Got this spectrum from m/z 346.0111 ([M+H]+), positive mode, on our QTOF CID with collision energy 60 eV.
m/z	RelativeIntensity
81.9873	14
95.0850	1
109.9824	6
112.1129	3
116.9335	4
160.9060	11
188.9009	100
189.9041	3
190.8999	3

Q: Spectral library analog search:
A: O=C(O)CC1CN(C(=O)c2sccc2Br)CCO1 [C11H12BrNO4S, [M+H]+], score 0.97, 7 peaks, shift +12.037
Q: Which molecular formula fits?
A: C13H16BrNO3S
Q: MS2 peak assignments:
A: 188.9009 C5H2BrOS+; 160.9060 C4H2BrS+; 81.9873 C4H2S+
Q: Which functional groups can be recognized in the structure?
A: carboxylic acid, amide, thiophene, aryl bromide
Q: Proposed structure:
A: C1(C)CCC(NC(=O)c2sccc2Br)(C(=O)O)CC1
